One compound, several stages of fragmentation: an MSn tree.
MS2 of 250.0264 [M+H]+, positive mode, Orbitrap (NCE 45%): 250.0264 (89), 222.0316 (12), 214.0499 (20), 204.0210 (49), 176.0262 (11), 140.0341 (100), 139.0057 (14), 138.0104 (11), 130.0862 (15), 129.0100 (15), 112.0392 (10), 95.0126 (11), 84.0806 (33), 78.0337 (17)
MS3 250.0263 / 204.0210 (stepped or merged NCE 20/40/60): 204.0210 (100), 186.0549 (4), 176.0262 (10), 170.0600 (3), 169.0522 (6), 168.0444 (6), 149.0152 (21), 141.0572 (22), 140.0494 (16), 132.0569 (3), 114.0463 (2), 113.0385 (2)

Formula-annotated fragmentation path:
C12H9ClNO3+, minus CH2O2 gives C11H7ClNO+
So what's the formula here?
C12H8ClNO3
Structure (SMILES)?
O=C(O)c1ccc(=O)n(-c2cccc(Cl)c2)c1
